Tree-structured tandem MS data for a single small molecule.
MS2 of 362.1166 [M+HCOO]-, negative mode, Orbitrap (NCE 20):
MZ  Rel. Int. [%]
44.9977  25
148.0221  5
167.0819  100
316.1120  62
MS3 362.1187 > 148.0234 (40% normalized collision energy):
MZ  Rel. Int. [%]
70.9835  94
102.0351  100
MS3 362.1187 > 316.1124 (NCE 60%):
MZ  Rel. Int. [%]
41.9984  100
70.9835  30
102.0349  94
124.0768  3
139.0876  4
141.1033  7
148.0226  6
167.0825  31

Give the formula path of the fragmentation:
C17H20N3O4S- -(C9H14N2O4)-> C8H6NS-
C17H20N3O4S- -(CH2O2)-> C16H18N3O2S-
formula	C16H19N3O2S
smiles	NC(=O)C1CCCCC1NC(=O)Cc1nsc2ccccc12
